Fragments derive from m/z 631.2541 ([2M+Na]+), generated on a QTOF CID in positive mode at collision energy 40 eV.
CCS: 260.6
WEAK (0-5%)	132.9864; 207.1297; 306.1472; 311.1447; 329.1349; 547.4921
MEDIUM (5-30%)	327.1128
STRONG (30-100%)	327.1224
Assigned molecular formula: C18H16N4O. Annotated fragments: 327.1224 C18H16N4NaO+. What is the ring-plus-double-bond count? 13.
